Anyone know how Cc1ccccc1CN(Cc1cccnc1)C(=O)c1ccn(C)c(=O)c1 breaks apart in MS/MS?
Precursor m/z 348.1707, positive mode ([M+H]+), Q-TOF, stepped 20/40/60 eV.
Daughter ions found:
m/z, intensity
77.039, 63
79.054, 63
93.058, 79
94.066, 268
105.071, 591
107.061, 115
109.053, 127
348.171, 999
CCS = 187.1
